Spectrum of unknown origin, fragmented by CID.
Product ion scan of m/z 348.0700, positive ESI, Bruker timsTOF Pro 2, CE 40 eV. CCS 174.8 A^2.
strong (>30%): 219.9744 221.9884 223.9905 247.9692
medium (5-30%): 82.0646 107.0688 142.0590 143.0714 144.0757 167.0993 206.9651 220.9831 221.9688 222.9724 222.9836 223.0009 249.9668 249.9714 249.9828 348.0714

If [M+H]+ is correct, the neutral compound is 348.0700 - 1.0073 = 347.0627 Da.
Allowing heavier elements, C16H18BrN3O fits at -1.7 ppm (RDBE 9).
Working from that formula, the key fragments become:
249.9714 C10H7BrN2O+, loss of C6H12N
247.9692 C11H7BrNO+, loss of C5H12N2
220.9831 C10H8BrN+, loss of C6H11N2O
219.9744 C10H7BrN+, loss of C6H12N2O
82.0646 C5H8N+, loss of C11H11BrN2O
With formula C16H18BrN3O, the structure that explains the spectrum is Cc1cc(C(=O)N2CCC(CN)C2)c2cc(Br)ccc2n1.
